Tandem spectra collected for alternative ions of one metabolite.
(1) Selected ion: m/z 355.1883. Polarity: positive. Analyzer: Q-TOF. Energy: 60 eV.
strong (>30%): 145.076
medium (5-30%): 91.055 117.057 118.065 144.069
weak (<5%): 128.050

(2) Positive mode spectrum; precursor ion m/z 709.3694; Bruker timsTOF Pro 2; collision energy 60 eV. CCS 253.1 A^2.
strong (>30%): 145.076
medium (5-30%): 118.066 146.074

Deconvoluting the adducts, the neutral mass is 354.1810 from 355.1883 as [M+H]+; 354.1811 from 709.3694 as [2M+H]+.
1. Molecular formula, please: C18H22N6O2
2. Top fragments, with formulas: from the [2M+H]+ precursor, 145.076 C9H9N2+
3. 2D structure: CC(=O)NC1(c2nc(C)no2)CCN(Cc2ccc3c(c2)ncn3C)C1
